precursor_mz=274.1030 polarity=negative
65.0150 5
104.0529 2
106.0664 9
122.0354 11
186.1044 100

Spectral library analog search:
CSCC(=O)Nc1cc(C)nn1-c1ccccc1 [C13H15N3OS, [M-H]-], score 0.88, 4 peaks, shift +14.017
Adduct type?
[M-H]-
Possible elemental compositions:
C10H20ClF2NO3 (+1.1 ppm), C14H17N3OS (+3.8 ppm), C8H19F2N3O3S (-4.5 ppm), C8H17ClF3N5 (-7.9 ppm), C7H14FN9S (+9.4 ppm); 25 CHNOPSFCl formulas within 10 ppm
What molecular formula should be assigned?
C14H17N3OS
Give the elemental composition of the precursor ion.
C14H16N3OS-
Major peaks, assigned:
186.1044 C11H12N3-; 122.0354 C5H4N3O-
Which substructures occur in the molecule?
amide; thioether; benzene ring; pyrazole
Deduced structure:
CSCC(=O)Nc1cc(C)nn1-c1ccc(C)cc1
Instrument:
Bruker timsTOF Pro 2
Energy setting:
40 eV
CCS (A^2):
168.8
